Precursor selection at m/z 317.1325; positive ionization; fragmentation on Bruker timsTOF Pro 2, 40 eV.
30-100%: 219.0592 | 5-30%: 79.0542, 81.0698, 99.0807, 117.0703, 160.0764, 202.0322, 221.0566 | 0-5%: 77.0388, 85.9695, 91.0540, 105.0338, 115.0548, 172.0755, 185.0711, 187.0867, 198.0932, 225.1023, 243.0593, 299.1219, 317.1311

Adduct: [M+H]+
Neutral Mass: 316.1245
Precursor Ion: C17H21N2O2S+
Fragments: 219.0592 C11H11N2OS+; 202.0322 C11H8NOS+; 81.0698 C6H9+
Formula: C17H20N2O2S
Rdbe: 9
Groups: thioether; benzene ring; pyrimidine
Smiles: Cc1c(-c2ccccc2)[nH]c(SCC2CCCCO2)nc1=O
